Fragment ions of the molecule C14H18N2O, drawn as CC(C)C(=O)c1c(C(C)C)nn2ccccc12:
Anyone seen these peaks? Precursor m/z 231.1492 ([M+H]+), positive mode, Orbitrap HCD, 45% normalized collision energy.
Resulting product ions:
Tall, 30-100%: m/z 41.039 [C3H5+]; 43.054 [C3H7+]; 119.061 [C7H7N2+]; 132.068; 144.081 [C10H10N+]; 145.076 [C9H9N2+]; 146.084 [C9H10N2+]; 161.108 [C10H13N2+]
